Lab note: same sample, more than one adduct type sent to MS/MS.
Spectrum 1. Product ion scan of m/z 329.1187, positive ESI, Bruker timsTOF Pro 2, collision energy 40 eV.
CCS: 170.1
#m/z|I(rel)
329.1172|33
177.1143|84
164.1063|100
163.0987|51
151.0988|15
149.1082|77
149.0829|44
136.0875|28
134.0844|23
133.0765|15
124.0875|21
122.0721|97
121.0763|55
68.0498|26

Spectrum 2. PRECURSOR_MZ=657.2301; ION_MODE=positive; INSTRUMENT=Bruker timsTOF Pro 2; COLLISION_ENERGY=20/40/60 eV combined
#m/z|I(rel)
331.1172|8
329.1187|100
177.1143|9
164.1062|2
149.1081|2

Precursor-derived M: 328.1114 from 329.1187 as [M+H]+, 328.1114 from 657.2301 as [2M+H]+.
Based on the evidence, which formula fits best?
C15H16N6OS
Annotate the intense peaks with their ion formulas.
from the [M+H]+ precursor, 177.1143 C9H13N4+, 163.0987 C8H11N4+, 149.0829 C7H9N4+, 122.0721 C6H8N3+, 121.0763 C7H9N2+
Proposed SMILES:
N#Cc1ccsc1NC(=O)CN1CCn2c(nnc2C2CC2)C1
Exam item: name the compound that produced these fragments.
N-(3-cyanothiophen-2-yl)-2-{3-cyclopropyl-5H,6H,7H,8H-[1,2,4]triazolo[4,3-a]pyrazin-7-yl}acetamide
